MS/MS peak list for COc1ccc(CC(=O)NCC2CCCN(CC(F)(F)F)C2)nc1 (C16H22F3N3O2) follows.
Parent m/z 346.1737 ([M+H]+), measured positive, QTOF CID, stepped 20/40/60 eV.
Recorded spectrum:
+ [≤ 5 %] at m/z 90.0345	178.0847	92.0501	135.0323	124.0766	223.1066.
++ [5–30 %] at m/z 197.1269	346.1746	126.0533	118.0294	180.1002.
+++ [> 30 %] at m/z 150.0557.
CCS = 178.4
